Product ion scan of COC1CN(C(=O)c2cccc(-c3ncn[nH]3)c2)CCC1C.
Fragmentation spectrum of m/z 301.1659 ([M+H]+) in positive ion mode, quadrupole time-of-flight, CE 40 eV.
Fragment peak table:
m/z = 90.0339 I = 2 annotation = C6H4N+, m/z = 117.0452 I = 8, m/z = 144.0560 I = 94 annotation = C8H6N3+, m/z = 172.0511 I = 100 annotation = C9H6N3O+
